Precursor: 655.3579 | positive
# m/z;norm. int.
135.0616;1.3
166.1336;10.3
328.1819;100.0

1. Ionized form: [2M+H]+
2. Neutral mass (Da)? 327.1747
3. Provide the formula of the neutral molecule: C19H22FN3O
4. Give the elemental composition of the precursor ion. C38H45F2N6O2+
5. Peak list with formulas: 328.1819 C19H23FN3O+, 166.1336 C9H16N3+
6. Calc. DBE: 10
7. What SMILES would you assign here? Cc1cc(C2CCN(C(=O)C3CCc4cc(F)ccc43)CC2)[nH]n1
8. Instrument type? Bruker timsTOF Pro 2
9. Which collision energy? 40 eV
10. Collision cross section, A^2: 242.5
